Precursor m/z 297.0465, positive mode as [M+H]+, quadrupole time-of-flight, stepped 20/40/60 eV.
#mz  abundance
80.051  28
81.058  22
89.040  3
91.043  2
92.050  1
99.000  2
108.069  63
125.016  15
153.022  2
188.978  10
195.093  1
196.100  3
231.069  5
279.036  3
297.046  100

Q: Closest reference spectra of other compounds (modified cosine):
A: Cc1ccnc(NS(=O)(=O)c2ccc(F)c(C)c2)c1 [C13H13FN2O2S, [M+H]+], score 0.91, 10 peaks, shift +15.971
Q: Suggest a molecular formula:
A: C13H13ClN2O2S
Q: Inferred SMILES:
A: Cc1cc(S(=O)(=O)Nc2cccc(C)n2)ccc1Cl
